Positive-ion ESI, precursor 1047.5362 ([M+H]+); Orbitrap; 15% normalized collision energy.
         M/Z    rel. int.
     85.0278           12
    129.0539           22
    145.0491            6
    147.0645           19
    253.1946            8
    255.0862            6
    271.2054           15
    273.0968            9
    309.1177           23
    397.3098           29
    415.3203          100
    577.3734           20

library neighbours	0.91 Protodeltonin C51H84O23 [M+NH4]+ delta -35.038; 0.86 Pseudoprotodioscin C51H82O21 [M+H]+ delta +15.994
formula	C51H82O22
class	Lipids and lipid-like molecules / Steroids and steroid derivatives
np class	Terpenoids; Steroids
groups	alcohol, glycoside, steroid-type tetracycle
smiles	CC1=C(CCC(C)COC2OC(CO)C(O)C(O)C2O)OC2CC3C4CC=C5CC(OC6OC(CO)C(O)C(OC7OC(CO)C(O)C(O)C7O)C6OC6OC(C)C(O)C(O)C6O)CCC5(C)C4CCC3(C)C12
name	Pseudoprotogracillin
reported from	Dioscorea futschauensis
